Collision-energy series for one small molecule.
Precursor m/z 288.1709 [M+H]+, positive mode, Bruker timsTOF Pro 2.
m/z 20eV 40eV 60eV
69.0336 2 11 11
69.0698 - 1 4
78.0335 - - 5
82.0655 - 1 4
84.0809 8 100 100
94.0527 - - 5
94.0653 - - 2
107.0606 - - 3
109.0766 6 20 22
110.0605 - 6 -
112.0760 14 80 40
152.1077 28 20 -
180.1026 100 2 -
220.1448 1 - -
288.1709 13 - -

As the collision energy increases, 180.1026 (C10H14NO2+) gives way to 84.0809 (C5H10N+) as the dominant ion.
- Which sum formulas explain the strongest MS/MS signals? 180.1026 C10H14NO2+, 152.1077 C9H14NO+, 112.0760 C6H10NO+, 109.0766 C6H9N2+, 84.0809 C5H10N+, 69.0336 C4H5O+
- Which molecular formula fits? C16H21N3O2
- Connectivity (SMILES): CN(C(=O)C1CCCN(C(=O)C2CC2)C1)c1ccccn1
- Identified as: 1-cyclopropanecarbonyl-N-methyl-N-(pyridin-2-yl)piperidine-3-carboxamide
